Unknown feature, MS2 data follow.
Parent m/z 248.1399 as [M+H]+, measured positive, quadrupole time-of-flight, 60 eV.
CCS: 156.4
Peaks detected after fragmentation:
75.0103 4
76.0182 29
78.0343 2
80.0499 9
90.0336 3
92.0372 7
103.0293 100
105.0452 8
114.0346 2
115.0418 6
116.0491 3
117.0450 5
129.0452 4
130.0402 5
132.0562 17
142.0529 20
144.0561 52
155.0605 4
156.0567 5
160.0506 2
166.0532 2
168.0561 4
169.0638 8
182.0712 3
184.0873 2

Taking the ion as [M+H]+, the neutral mass is 248.1399 - 1.0073 = 247.1326 Da.
A 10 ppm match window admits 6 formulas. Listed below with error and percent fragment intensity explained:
C13H17N3O2 +2.2 ppm, 91%
C10H18FN3O3 -2.4 ppm, 3%
C11H22NO3P -4.5 ppm, 3%
C8H18ClN7 +5.7 ppm, 4%
Selected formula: C13H17N3O2 (error +2.2 ppm, RDBE 7).
MS2 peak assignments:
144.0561 C8H6N3+, loss of C5H12O2
142.0529 C9H6N2+, loss of C4H12NO2
132.0562 C7H6N3+, loss of C6H12O2
105.0452 C6H5N2+, loss of C7H13NO2
103.0293 C6H3N2+, loss of C7H15NO2
80.0499 C5H6N+, loss of C8H12N2O2
76.0182 C5H2N+, loss of C8H16N2O2
Fragments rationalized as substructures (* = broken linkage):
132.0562 *CN(*)c1ccc(C#N)cn1
105.0452 *c1ccc(C#N)cn1
103.0293 *c1ccc(C#N)cn1
80.0499 *c1ccc(*)nc1
Verdict: N1(c2ccc(C#N)cn2)CC(OC)CC1COC (formula C13H17N3O2).
